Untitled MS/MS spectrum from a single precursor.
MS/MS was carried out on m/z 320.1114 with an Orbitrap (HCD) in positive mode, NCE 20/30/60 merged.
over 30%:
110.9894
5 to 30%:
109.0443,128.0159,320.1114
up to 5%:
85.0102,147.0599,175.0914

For [M+H]+ the neutral molecule weighs 320.1114 - 1.0073 = 319.1041.
Formula: C17H18FNO2S, -0.3 ppm, RDBE 9 (one of 26 candidates at 5 ppm).
Observed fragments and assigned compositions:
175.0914 C12H12F+, loss of C5H7NO2S
147.0599 C10H8F+, loss of C7H11NO2S
128.0159 C5H6NOS+, loss of C12H13FO
110.9894 C5H3OS+, loss of C12H16FNO
109.0443 C7H6F+, loss of C10H13NO2S; fluorobenzyl
85.0102 C4H5S+, loss of C13H14FNO2
Substructures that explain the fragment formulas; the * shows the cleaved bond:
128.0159 *NC(=O)c1ccsc1
110.9894 *C(=O)c1ccsc1
85.0102 *c1ccsc1
It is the C17H18FNO2S compound drawn as O=C(NCC1(c2ccc(F)cc2)CCOCC1)c1ccsc1.
